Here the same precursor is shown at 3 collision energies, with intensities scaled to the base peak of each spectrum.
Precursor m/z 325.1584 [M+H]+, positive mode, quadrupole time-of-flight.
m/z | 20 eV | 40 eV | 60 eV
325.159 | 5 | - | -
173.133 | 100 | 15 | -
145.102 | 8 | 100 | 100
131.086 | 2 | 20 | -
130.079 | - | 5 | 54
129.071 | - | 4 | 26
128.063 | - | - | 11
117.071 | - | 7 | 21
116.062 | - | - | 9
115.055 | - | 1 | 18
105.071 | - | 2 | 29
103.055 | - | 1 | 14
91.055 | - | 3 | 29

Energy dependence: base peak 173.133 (C13H17+) at low CE -> 145.102 (C11H13+) at high CE.
1. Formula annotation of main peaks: 173.133 C13H17+; 145.102 C11H13+; 131.086 C10H11+; 130.079 C10H10+; 129.071 C10H9+; 128.063 C10H8+; 117.071 C9H9+; 105.071 C8H9+
2. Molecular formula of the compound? C16H24N2O3S
3. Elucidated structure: CC(C)c1ccc(C2(C(=O)NCCS(N)(=O)=O)CCC2)cc1
